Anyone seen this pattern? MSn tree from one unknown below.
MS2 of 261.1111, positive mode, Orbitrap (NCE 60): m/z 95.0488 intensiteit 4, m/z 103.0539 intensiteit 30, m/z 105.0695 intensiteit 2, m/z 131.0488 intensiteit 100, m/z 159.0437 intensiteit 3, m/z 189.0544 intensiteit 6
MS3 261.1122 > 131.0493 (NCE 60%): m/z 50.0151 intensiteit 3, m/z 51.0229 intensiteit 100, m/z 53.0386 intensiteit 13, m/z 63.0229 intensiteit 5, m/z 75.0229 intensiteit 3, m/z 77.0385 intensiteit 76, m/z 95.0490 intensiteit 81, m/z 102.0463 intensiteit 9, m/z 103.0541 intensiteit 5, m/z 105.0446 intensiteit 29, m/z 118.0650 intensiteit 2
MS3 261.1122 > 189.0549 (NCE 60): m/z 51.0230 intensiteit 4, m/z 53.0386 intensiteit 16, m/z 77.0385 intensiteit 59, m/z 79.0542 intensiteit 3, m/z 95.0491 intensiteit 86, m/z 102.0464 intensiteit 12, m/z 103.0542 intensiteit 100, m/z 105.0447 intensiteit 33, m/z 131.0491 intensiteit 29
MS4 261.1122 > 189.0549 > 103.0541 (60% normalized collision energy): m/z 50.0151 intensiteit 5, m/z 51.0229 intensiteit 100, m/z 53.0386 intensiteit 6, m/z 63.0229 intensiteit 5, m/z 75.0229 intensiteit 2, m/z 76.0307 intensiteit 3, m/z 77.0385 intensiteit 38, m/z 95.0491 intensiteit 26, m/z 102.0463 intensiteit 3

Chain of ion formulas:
C15H17O4+ -(C6H10O3)-> C9H7O+
C15H17O4+ -(C4H8O)-> C11H9O3+ -(C3H2O3)-> C8H7+
Adduct	[M+H-H2O]+
Formula	C15H18O5
Np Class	Shikimates and Phenylpropanoids; Coumarins
Smiles	c1(=O)ccc2ccc(OC)c(CC(O)C(C)(C)O)c2o1
Name	Meranzin
